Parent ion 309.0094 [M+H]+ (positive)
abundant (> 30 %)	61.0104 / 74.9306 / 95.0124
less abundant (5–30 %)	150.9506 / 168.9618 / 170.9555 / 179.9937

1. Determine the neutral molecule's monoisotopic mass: 308.0022
2. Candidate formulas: C13H9ClN2O3S (-0.4 ppm), C9H7F3N4OS2 (+2.6 ppm), C9H12Cl2F2O5 (-2.8 ppm), C9H7F2N2O6P (+3.7 ppm), C6H12Cl2FN4O3P (+4.3 ppm); 43 CHNOPSFCl formulas within 5 ppm
3. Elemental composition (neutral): C13H9ClN2O3S
4. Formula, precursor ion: C13H10ClN2O3S+
5. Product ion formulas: 168.9618 C6H2ClN2S+, 95.0124 C5H3O2+
6. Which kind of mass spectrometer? Orbitrap ID-X
7. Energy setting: NCE 60%
